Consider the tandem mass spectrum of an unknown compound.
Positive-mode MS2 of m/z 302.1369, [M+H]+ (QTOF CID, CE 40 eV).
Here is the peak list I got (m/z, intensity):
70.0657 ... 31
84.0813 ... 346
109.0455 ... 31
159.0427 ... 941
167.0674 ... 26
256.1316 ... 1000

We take [M+H]+, so the intact neutral weighs 302.1369 - 1.0073 = 301.1296 Da.
formula_candidates=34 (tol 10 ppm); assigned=C15H18F3NO2; error=+2.2 ppm; rdbe=6
Candidate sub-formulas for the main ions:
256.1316 C14H17F3N+, loss of formic acid (or H2O + CO) (CH2O2)
159.0427 C8H6F3+, loss of C7H13NO2
84.0813 C5H10N+, loss of C10H9F3O2
70.0657 C4H8N+, loss of C11H11F3O2; pyrrolinium (proline/pyrrolidine immonium)
Confirmed: C(=O)(O)C1CCCN1CCCc1ccc(C(F)(F)F)cc1 (C15H18F3NO2).
